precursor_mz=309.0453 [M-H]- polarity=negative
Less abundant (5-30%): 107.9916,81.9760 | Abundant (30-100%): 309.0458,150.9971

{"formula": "C15H10N4O2S", "fragments": "150.9971 C6H3N2OS-", "groups": "benzene ring, thiophene, pyrimidine", "smiles": "O=c1[nH]c2ccccc2nc1Cn1cnc2ccsc2c1=O", "name": "3-({4-oxo-3H,4H-thieno[3,2-d]pyrimidin-3-yl}methyl)-1,2-dihydroquinoxalin-2-one", "instrument": "Bruker timsTOF Pro 2", "collision_energy": "20/40/60 eV combined", "ccs": "170.4"}
